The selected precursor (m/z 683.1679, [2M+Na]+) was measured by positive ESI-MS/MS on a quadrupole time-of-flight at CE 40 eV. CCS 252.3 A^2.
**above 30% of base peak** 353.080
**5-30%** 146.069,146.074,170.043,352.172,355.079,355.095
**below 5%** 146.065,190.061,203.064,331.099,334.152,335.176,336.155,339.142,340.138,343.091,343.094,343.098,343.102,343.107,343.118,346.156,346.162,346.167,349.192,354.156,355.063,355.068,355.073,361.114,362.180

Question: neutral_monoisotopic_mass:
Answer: 330.0886
Question: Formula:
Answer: C13H18N2O6S
Question: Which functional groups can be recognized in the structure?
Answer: ester, amide, methoxy, sulfonamide, pyrrolidine, furan
Question: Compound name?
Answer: methyl (3S,4S)-4-methyl-1-[5-(methylsulfamoyl)furan-2-carbonyl]pyrrolidine-3-carboxylate
Question: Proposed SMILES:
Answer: CNS(=O)(=O)c1ccc(C(=O)N2CC(C)C(C(=O)OC)C2)o1
